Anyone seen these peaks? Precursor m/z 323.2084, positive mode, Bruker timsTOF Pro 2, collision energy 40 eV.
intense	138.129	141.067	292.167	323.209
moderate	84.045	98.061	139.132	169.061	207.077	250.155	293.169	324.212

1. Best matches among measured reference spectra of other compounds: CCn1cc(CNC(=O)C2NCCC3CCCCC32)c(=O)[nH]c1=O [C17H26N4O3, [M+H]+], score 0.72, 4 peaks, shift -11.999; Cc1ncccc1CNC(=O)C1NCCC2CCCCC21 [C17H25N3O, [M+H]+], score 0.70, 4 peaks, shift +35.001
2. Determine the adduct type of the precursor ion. [M+H]+
3. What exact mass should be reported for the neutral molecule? 322.2005
4. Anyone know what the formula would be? C16H26N4O3
5. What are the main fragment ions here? 292.167 C15H22N3O3+; 250.155 C13H20N3O2+; 207.077 C10H11N2O3+; 169.061 C7H9N2O3+; 141.067 C6H9N2O2+; 138.129 C9H16N+; 98.061 C5H8NO+; 84.045 C4H6NO+
6. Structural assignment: C1CCCCN1C1CC(NC(=O)NC2CCC(=O)N(C)C2=O)C1
